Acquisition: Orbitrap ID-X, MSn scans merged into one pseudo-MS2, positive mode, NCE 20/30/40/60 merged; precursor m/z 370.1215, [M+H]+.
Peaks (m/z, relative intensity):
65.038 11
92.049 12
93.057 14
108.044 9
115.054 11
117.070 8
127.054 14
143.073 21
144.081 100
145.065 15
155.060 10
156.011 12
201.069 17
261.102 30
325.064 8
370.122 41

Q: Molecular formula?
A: C19H19N3O3S
Q: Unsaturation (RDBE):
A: 12
Q: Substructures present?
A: sulfonamide; urea; benzene ring
Q: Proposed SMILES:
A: CCNS(=O)(=O)c1ccc(NC(=O)Nc2cccc3ccccc23)cc1
